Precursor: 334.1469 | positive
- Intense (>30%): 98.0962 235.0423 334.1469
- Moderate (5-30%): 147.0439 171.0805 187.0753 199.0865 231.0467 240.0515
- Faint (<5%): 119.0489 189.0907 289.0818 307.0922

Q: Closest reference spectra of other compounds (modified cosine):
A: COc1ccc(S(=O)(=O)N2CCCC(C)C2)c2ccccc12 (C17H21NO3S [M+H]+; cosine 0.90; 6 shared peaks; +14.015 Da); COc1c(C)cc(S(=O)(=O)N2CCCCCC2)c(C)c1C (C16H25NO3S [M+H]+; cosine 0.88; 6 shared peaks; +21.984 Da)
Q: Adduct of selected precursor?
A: [M+H]+
Q: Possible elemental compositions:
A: C16H25F2NS2 (-0.1 ppm), C18H23NO3S (-0.7 ppm), C16H17F2N5O (-1.5 ppm), C19H16FN5 (+2.0 ppm), C15H24FNO4S (-4.2 ppm); 23 CHNOPSFCl formulas within 5 ppm
Q: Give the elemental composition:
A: C18H23NO3S
Q: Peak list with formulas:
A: 235.0423 C12H11O3S+, 231.0467 C13H11O2S+, 171.0805 C12H11O+, 98.0962 C6H12N+
Q: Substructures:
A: sulfonamide; benzene ring
Q: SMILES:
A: O(CC)c1ccc2cc(S(=O)(=O)N3CCCCCC3)ccc2c1
Q: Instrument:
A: Orbitrap ID-X
Q: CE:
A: NCE 20%
